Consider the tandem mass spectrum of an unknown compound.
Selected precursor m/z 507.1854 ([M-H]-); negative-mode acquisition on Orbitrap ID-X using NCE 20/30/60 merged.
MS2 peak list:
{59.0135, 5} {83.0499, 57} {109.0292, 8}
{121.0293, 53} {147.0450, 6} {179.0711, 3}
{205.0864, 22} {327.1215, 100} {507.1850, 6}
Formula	C25H32O11
Smiles	O=C(CCc1ccc(O)c(O)c1)CC(CCc1ccc(O)c(O)c1)OC1OC(CO)C(O)C(O)C1O
Name	Hirsutanonol5-O-glucoside
Main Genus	Alnus
